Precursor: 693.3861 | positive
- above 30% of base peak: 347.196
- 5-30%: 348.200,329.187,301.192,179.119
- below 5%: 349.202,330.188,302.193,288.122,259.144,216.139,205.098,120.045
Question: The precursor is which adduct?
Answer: [2M+H]+
Question: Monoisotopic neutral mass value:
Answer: 346.1893
Question: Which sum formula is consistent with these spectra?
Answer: C19H26N2O4
Question: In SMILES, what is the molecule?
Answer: CC(C)NC(=O)c1ccc(NC(=O)CC2(C(=O)O)CCCCC2)cc1
Question: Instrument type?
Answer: Bruker timsTOF Pro 2
Question: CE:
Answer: stepped 20/40/60 eV
Question: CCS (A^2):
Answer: 260.4
